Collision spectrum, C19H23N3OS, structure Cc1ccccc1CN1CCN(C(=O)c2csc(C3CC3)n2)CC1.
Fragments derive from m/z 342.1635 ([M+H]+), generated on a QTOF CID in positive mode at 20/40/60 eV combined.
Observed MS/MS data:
strong (>30%): 105.0704 [C8H9+] 342.1638 [C19H24N3OS+]
medium (5-30%): 77.0392 [C6H5+] 79.0548 [C6H7+] 103.0547 [C8H7+] 236.0854 [C11H14N3OS+]
weak (<5%): 152.0169 [C7H6NOS+] 195.0587 [C9H11N2OS+] 238.1011 [C11H16N3OS+]
